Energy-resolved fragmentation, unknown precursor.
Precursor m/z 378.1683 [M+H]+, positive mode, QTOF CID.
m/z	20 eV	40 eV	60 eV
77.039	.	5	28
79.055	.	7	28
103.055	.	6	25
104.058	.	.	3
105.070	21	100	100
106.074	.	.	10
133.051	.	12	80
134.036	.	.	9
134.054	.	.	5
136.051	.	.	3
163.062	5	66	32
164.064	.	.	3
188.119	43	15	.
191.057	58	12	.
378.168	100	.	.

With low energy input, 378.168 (C19H20N7O2+) is the prominent product ion; with high energy input, 105.070 (C8H9+) is.
{"fragments": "191.057 C8H7N4O2+; 188.119 C11H14N3+; 163.062 C7H7N4O+; 133.051 C6H5N4+; 105.070 C8H9+; 103.055 C8H7+; 79.055 C6H7+; 77.039 C6H5+", "formula": "C19H19N7O2", "smiles": "Cn1ncc2c(=O)n(CC(=O)Nc3ccnn3CCc3ccccc3)cnc21"}
